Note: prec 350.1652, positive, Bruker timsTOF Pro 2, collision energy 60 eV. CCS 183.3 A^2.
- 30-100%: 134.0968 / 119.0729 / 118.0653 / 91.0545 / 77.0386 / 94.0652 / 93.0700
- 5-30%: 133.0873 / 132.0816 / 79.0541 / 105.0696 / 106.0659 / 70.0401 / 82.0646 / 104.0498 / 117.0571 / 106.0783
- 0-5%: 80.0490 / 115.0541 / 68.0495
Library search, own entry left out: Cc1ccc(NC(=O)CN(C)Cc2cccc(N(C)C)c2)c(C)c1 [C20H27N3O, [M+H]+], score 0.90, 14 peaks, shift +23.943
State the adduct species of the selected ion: [M+H]+
Formula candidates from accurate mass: C16H23N5O2S (+1.9 ppm), C11H18F3N9O (-2.1 ppm), C15H25ClFN3O3 (+3.1 ppm); 53 CHNOPSFCl formulas within 10 ppm
Predicted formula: C16H23N5O2S
Can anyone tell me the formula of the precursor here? C16H24N5O2S+
Give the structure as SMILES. Cc1ccc(S(=O)(=O)N2CCC(n3cncn3)CC2)cc1N(C)C
Compound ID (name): N,N,2-trimethyl-5-{[4-(1H-1,2,4-triazol-1-yl)piperidin-1-yl]sulfonyl}aniline
